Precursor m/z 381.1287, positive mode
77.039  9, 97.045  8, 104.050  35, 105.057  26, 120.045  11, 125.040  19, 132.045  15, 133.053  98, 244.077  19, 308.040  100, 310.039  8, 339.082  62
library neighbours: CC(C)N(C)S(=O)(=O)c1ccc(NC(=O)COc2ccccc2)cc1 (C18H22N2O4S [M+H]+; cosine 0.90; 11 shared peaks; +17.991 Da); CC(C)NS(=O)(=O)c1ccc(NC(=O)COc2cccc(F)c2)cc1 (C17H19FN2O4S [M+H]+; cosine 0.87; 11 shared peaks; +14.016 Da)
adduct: [M+H]+
formula: C18H21FN2O4S
smiles: CC(C)N(C)S(=O)(=O)c1ccc(NC(=O)COc2ccccc2F)cc1
name: 2-(2-fluorophenoxy)-N-{4-[methyl(propan-2-yl)sulfamoyl]phenyl}acetamide
instrument: Bruker timsTOF Pro 2
collision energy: stepped 20/40/60 eV
ccs: 193.6
